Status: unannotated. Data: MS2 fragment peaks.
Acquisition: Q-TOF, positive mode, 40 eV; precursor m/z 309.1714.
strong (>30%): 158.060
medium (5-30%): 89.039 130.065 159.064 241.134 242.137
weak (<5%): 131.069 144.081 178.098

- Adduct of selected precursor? [M+H]+
- Suggest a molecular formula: C18H20N4O
- Structural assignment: Cn1c(C(=O)N2CCCC2Cn2cccn2)cc2ccccc21
